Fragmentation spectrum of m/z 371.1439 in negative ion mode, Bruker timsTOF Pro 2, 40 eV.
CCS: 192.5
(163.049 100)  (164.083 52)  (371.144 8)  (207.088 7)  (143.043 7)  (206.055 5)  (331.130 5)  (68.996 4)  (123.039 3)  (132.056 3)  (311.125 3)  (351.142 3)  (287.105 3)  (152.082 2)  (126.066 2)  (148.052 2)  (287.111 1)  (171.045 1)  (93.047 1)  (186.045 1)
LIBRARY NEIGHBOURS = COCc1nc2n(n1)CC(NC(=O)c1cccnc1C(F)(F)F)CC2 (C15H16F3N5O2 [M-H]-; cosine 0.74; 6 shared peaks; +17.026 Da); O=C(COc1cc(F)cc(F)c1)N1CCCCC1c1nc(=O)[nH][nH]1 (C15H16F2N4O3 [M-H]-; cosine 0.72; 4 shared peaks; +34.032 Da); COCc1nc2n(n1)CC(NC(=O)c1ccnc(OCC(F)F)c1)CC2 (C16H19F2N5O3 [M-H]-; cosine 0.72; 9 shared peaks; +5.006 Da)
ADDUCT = [M-H]-
CANDIDATE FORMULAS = C20H22ClFN4 (-1.4 ppm), C15H19F3N6O2 (-2.6 ppm), C25H21FO2 (-3.7 ppm), C14H25N6O2PS (+3.9 ppm), C12H22F6N2O4 (+7.5 ppm); 95 CHNOPSFCl formulas within 10 ppm
FORMULA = C15H19F3N6O2
PRECURSOR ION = C15H18F3N6O2-
SMILES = COCc1nc2n(n1)CC(NC(=O)c1cn(CC(F)(F)F)nc1C)CC2
